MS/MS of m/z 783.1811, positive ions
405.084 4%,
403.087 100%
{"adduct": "[2M+Na]+", "formula": "C16H20N4O3S2", "instrument": "Bruker timsTOF Pro 2", "collision_energy": "40 eV", "ccs": "276.0"}
